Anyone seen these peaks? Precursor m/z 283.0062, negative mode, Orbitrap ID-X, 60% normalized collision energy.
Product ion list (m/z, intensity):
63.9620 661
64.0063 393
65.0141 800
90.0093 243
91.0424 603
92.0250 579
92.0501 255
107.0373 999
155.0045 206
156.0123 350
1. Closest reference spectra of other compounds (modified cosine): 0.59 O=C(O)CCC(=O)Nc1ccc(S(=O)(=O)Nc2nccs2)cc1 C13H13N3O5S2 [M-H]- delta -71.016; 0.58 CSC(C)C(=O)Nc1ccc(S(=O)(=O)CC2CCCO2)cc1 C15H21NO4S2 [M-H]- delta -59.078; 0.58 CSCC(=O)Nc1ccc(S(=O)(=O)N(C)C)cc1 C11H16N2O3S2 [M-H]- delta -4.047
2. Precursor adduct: [M-H]-
3. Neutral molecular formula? C10H9ClN4O2S
4. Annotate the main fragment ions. 92.0250 C4H2N3-, 91.0424 C6H5N-, 63.9620 O2S-
5. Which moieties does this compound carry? aniline nitrogen, sulfonamide, benzene ring, aryl chloride
6. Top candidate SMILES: Nc1ccc(S(=O)(=O)Nc2cncc(Cl)n2)cc1
7. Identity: Sulfaclozine
